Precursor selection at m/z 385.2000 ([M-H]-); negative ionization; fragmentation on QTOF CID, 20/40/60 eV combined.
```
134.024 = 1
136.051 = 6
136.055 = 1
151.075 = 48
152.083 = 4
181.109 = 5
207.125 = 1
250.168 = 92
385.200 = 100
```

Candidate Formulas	C19H26N6O3 (+1.7 ppm), C16H30ClF3N4O (+3.2 ppm), C18H30N2O7 (+5.1 ppm), C16H32F2N2O4S (+5.7 ppm), C16H30N6O3S (-7.1 ppm); 72 CHNOPSFCl formulas within 10 ppm
Formula	C19H26N6O3
Precursor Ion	C19H25N6O3-
Smiles	c1(C)ccnc(O)c1C(=O)N1CCC(N(C)Cc2cc(=O)[nH]c(N(C)C)n2)C1
